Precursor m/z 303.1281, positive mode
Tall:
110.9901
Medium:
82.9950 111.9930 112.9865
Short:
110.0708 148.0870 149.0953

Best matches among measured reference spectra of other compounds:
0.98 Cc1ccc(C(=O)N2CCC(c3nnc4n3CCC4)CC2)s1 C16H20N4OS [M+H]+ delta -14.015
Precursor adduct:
[M+H]+
Determine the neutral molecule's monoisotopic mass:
302.1201
State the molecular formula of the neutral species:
C15H18N4OS
Which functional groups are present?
amide; piperidine; thiophene
Compound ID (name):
4-{5H,6H,7H-pyrrolo[2,1-c][1,2,4]triazol-3-yl}-1-(thiophene-2-carbonyl)piperidine
Elucidated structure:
O=C(c1cccs1)N1CCC(c2nnc3n2CCC3)CC1
Instrument:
Bruker timsTOF Pro 2
Which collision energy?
60 eV
Collision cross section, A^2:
167.8
